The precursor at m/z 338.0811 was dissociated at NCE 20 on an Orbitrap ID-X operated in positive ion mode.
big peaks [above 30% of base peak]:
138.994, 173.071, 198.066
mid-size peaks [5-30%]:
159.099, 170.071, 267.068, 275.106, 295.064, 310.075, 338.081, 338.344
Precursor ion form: [M+H]+
Monoisotopic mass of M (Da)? 337.0730
Which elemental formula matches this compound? C17H12ClN5O
Structure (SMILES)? Cc1ccc(-n2nnnc2C(C#N)C(=O)c2cccc(Cl)c2)cc1
